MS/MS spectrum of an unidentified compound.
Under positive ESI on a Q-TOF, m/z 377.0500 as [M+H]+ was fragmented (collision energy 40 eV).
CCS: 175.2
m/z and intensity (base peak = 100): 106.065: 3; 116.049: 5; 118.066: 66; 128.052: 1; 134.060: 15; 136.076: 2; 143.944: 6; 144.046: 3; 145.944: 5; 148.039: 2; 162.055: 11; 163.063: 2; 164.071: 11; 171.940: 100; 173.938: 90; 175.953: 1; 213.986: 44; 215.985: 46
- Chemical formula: C17H17BrN2O3
- Molecular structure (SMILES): c12ccccc1N(C(=O)c1cc(Br)cn1C(C)C)CC2C(=O)O
- Name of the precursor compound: 1-[4-bromo-1-(propan-2-yl)-1H-pyrrole-2-carbonyl]-2,3-dihydro-1H-indole-3-carboxylic acid
